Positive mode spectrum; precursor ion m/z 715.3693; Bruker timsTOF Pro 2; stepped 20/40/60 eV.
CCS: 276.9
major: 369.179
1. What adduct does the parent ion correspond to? [2M+Na]+
2. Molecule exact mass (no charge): 346.1893
3. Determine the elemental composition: C19H26N2O4
4. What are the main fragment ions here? 369.179 C19H26N2NaO4+
5. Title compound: 1-(4-cyclobutoxybenzoyl)-2-(methoxymethyl)-N-methylpyrrolidine-2-carboxamide
6. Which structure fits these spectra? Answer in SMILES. CNC(=O)C1(COC)CCCN1C(=O)c1ccc(OC2CCC2)cc1
